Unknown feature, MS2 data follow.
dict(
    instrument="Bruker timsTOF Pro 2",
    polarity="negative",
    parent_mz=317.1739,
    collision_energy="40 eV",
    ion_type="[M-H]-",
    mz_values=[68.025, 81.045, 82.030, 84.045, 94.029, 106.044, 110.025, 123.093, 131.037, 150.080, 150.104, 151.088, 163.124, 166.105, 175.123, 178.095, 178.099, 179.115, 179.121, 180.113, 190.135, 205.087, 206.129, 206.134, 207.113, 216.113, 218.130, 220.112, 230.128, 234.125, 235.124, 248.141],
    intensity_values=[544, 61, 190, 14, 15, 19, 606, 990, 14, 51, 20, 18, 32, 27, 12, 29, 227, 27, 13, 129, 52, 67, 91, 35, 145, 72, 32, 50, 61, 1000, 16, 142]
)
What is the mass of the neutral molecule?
318.1804
Deduce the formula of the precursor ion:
C15H21N6O2-
Major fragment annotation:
248.141 C13H18N3O2-, 234.125 C12H16N3O2-, 207.113 C11H15N2O2-, 178.099 C9H12N3O-, 123.093 C7H11N2-, 110.025 C5H4NO2-, 82.030 C4H4NO-, 68.025 C2H2N3-
Ion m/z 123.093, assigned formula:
C7H11N2-
Name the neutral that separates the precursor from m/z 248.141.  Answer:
C2H3N3
Give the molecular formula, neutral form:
C15H22N6O2
How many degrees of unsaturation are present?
8
Annotated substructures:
amide, alcohol, pyrrolidine, pyrazole
Translate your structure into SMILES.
CC(C)(C)c1cc(C(=O)N2CCC(O)(Cn3ccnn3)C2)[nH]n1
